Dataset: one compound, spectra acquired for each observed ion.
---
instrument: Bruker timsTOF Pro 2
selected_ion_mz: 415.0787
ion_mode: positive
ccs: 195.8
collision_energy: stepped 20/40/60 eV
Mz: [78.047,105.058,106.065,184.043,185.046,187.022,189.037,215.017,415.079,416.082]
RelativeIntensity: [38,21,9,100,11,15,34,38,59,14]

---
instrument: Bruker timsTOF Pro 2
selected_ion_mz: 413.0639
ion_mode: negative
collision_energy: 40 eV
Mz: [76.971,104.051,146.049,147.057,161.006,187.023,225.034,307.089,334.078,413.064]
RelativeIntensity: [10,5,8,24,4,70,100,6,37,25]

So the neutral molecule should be 414.0714 from 415.0787 as [M+H]+, 414.0712 from 413.0639 as [M-H]-.
Q: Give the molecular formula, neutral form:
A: C20H18N2O4S2
Q: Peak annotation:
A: from the [M+H]+ precursor, 215.017 C12H7O2S+, 189.037 C11H9OS+, 184.043 C8H10NO2S+, 105.058 C7H7N+, 78.047 C6H6+
Q: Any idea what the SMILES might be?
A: CS(=O)(=O)Nc1cccc(CNC(=O)c2cc3c(s2)-c2ccccc2OC3)c1
Q: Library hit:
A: N-[(3-methanesulfonamidophenyl)methyl]-4H-thieno[3,2-c]chromene-2-carboxamide
